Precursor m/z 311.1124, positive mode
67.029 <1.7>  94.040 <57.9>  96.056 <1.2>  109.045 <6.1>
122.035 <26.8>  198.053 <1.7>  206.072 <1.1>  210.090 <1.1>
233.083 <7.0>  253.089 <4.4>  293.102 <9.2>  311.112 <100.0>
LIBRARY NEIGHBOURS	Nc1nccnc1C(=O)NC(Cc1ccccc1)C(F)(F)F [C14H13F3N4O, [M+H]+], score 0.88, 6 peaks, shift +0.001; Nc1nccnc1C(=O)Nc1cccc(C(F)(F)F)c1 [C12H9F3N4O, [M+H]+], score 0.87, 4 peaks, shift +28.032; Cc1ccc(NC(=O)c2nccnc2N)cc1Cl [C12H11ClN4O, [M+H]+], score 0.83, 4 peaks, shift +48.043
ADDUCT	[M+H]+
FORMULA	C14H13F3N4O
FRAGMENTS	293.102 C14H12F3N4+; 122.035 C5H4N3O+; 94.040 C4H4N3+
NAME	3-amino-N-[2-(3,3,3-trifluoropropyl)phenyl]pyrazine-2-carboxamide
SMILES	c1cccc(NC(=O)c2nccnc2N)c1CCC(F)(F)F
INSTRUMENT	Bruker timsTOF Pro 2
COLLISION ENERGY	stepped 20/40/60 eV
CCS	170.3
